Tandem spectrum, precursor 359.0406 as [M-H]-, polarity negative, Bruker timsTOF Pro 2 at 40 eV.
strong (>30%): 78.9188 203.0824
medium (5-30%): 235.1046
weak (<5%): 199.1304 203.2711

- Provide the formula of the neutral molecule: C17H17BrN2O2
- Count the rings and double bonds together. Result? 10
- Elucidated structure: CC(C)C(=O)Nc1cccc(NC(=O)c2ccccc2Br)c1
- Proper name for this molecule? 2-bromo-N-[3-(2-methylpropanamido)phenyl]benzamide
